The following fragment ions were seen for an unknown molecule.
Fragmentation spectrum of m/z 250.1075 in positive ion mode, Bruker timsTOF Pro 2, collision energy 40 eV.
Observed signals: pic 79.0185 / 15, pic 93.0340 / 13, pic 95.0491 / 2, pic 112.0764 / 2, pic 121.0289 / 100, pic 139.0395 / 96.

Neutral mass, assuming [M+H]+: 250.1075 - 1.0073 = 249.1002 Da.
10 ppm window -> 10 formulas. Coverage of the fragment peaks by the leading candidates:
C13H15NO4 +0.5 ppm, 100%
C11H17F2NOS +1.3 ppm, 56%
C7H16N5O3P +4.6 ppm, 56%
C11H12FN5O -9.5 ppm, 100%
Coverage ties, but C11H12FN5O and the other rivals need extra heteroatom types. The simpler C13H15NO4 is right (+0.5 ppm; RDBE 7).
My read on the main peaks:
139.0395 C7H7O3+, loss of C6H9NO
121.0289 C7H5O2+, loss of C6H11NO2
93.0340 C6H5O+, loss of C7H11NO3
79.0185 C5H3O+, loss of C8H13NO3
Substructures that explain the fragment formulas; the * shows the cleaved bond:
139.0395 *Cc1cc(C(=O)O)c(C)o1
121.0289 *Cc1cc(C(*)=O)c(C)o1
93.0340 *C(=O)C1CC=CC1
79.0185 *c1cc(*)c(C)o1
So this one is 5-{[(cyclopent-3-en-1-yl)formamido]methyl}-2-methylfuran-3-carboxylic acid, C13H15NO4, with SMILES Cc1oc(CNC(=O)C2CC=CC2)cc1C(=O)O.
